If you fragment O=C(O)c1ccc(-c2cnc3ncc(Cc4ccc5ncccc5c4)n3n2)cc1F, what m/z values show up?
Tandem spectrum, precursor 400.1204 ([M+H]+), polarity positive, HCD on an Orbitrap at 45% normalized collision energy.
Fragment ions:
         mass    norm. int.           Ion
      208.086           100
      143.072            60
      181.076            50
      167.073            35
      169.076            33
      166.065            32
      235.097            25
      354.114            21    C21H13FN5+
      382.110            19   C22H13FN5O+
      142.065            16       C10H8N+
      400.120            15  C22H15FN5O2+
       58.065            15
      373.109            12
      168.068             6
      191.060             3
      207.079             3
      155.060             2
